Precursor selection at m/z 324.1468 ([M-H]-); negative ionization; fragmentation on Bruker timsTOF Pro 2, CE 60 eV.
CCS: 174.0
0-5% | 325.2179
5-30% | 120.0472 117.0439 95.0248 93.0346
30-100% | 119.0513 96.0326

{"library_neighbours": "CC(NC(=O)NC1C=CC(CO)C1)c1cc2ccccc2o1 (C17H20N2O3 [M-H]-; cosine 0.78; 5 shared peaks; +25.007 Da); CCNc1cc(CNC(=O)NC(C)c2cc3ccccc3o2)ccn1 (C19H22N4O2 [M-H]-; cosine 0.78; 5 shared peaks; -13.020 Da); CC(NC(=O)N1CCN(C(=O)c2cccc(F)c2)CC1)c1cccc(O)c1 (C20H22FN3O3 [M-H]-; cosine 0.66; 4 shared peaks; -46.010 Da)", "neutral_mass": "325.1539", "formula": "C17H19N5O2", "rdbe": "11", "smiles": "CC(NC(=O)NCc1nnc2n1CCC2)c1cc2ccccc2o1"}
